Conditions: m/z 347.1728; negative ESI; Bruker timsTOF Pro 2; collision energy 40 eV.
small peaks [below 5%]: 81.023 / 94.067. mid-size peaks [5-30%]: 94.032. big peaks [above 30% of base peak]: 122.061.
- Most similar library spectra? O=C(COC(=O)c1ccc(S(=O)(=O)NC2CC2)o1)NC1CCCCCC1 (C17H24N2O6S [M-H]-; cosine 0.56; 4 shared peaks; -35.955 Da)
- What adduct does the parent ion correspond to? [M+HCOO]-
- Which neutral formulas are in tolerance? C16H22N4O2 (+1.1 ppm), C11H23ClN8 (+3.9 ppm), C14H21F3N4 (+9.2 ppm); 17 CHNOPSFCl formulas within 10 ppm
- Suggest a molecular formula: C16H22N4O2
- Parent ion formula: C17H23N4O4-
- Identified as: 3-(1-cyclopropyl-5-oxopyrrolidin-3-yl)-1-[2-(6-methylpyridin-3-yl)ethyl]urea
- SMILES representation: Cc1ccc(CCNC(=O)NC2CC(=O)N(C3CC3)C2)cn1
